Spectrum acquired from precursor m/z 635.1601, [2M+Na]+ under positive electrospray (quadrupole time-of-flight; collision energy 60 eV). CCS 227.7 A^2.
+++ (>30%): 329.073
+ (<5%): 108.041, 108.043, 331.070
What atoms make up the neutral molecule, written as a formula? C12H16F2N2O3S
Identify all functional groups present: amide; sulfone; aniline nitrogen; benzene ring
Structure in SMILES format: CC(C)(CNc1ccccc1S(=O)(=O)C(F)F)C(N)=O
